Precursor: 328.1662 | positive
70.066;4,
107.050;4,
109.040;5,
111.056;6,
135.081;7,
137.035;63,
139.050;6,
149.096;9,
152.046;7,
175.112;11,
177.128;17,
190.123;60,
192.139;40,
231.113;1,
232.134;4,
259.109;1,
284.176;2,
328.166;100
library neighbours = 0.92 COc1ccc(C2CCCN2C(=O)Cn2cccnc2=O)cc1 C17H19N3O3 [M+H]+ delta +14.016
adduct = [M+H]+
neutral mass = 327.1583
formula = C18H21N3O3
groups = amide; benzene ring; pyrrolidine; pyrimidine
smiles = O(CC)c1ccc(C2CCCN2C(=O)Cn2cccnc2=O)cc1
instrument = Bruker timsTOF Pro 2
collision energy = 20 eV
ccs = 185.1
